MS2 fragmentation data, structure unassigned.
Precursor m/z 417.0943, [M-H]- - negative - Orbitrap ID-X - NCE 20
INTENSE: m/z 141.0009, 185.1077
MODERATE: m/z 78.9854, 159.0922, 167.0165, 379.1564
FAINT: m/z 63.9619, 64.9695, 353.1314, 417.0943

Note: [M-H]- assumed; M = 417.0943 + 1.0073 = 418.1016 Da.
Taking C20H22N2O4S2 from the 126 candidates at 5 ppm (-1.3 ppm error, RDBE 11).
Main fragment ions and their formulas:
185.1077 C12H13N2-, loss of C8H8O4S2
167.0165 C8H7O2S-, loss of C12H14N2O2S
159.0922 C10H11N2-, loss of C10H10O4S2
141.0009 C6H5O2S-, loss of C14H16N2O2S
78.9854 CH3O2S-, loss of C19H18N2O2S
With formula C20H22N2O4S2, the structure that explains the spectrum is O=S1(=O)CC(NCCc2c[nH]c3ccccc23)C(S(=O)(=O)c2ccccc2)C1.
